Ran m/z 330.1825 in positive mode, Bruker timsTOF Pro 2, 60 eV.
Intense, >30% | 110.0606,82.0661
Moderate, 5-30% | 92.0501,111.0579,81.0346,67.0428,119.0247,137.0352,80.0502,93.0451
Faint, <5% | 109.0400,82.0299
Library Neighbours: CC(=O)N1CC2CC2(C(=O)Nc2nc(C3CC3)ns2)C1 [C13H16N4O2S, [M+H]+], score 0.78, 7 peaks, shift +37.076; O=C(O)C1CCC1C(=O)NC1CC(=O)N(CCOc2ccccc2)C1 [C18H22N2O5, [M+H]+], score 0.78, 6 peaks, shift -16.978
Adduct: [M+H]+
Formula: C18H23N3O3
Fragments: 137.0352 C6H5N2O2+; 119.0247 C6H3N2O+; 110.0606 C6H8NO+; 92.0501 C6H6N+; 82.0661 C5H8N+; 81.0346 C5H5O+; 80.0502 C5H6N+; 67.0428 C4H5N+
Smiles: CC(=O)N1CC2CC2(C(=O)Nc2ccc(OC3CCCC3)nc2)C1
Name: 3-acetyl-N-[6-(cyclopentyloxy)pyridin-3-yl]-3-azabicyclo[3.1.0]hexane-1-carboxamide
